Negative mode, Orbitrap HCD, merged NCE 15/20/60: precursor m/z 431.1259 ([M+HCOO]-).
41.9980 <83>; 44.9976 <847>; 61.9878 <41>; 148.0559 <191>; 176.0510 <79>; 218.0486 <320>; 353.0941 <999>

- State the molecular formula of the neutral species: C20H19FN2O5
- Major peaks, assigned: 353.0941 C19H14FN2O4-; 44.9976 CHO2-; 41.9980 CNO-
- Which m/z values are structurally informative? 41.9980 = cyanate
- Can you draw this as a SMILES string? COC(=O)N1CCc2ccc(F)cc2C1C(=O)NCc1ccc2c(c1)OCO2
